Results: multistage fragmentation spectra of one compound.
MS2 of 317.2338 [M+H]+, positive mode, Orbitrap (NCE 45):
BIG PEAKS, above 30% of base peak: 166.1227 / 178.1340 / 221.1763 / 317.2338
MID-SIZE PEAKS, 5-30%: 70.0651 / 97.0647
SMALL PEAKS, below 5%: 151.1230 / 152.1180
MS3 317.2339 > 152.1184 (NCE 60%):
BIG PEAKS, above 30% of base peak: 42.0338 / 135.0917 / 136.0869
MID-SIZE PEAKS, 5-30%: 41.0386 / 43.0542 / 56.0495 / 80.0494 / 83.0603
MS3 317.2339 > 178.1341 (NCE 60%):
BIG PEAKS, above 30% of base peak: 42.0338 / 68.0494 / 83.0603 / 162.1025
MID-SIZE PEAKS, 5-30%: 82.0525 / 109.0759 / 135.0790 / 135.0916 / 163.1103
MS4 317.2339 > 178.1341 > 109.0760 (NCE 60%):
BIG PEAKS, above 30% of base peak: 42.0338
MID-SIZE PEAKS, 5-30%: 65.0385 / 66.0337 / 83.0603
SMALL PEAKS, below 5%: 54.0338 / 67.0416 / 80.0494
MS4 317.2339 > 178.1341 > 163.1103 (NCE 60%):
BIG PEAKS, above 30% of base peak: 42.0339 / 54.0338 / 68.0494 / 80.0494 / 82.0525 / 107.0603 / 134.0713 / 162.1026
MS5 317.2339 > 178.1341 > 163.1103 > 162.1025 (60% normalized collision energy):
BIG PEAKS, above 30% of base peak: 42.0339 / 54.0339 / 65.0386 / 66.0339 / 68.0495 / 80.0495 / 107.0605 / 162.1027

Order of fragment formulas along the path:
C18H29N4O+ -(C10H15NO)-> C8H14N3+
C18H29N4O+ -(C8H13NO)-> C10H16N3+ -(C4H7N)-> C6H9N2+
C18H29N4O+ -(C8H13NO)-> C10H16N3+ -(CH3)-> C9H13N3+ -(H)-> C9H12N3+
{"formula": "C18H28N4O", "smiles": "Cc1cc(N2CCN(C(=O)C3CC3(C)C)CC2)nc(C(C)C)n1"}
